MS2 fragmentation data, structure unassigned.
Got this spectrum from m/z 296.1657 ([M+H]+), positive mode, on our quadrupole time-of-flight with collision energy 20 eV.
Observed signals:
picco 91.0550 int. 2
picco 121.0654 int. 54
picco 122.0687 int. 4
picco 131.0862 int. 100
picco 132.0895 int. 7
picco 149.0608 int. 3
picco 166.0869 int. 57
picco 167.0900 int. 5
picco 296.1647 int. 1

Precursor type [M+H]+; M(neutral) = 296.1657 - 1.0073 = 295.1584 Da.
Of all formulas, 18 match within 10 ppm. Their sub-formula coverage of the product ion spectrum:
C16H22FNO3 +0.2 ppm, 93%
C12H21N7S +1.7 ppm, 72%
C19H21NO2 +4.0 ppm, 93%
C14H22ClN5 +6.9 ppm, 92%
C16H25NO2S -7.4 ppm, 95%
Equal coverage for C19H21NO2 and C16H25NO2S in the MS/MS; the formula we report is C19H21NO2 (+4.0 ppm, RDBE 10).
Sub-formulas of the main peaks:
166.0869 C9H12NO2+, loss of C10H10
131.0862 C10H11+, loss of C9H11NO2
121.0654 C8H9O+, loss of C11H13NO
Product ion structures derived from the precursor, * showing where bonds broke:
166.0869 *NC(=O)C(C)c1cccc(O)c1
131.0862 *C1CCCc2ccccc21
121.0654 *C(C)c1cccc(O)c1
Name: 2-(3-hydroxyphenyl)-N-(1,2,3,4-tetrahydronaphthalen-1-yl)propanamide; Formula: C19H21NO2; SMILES: CC(C(=O)NC1CCCc2ccccc21)c1cccc(O)c1
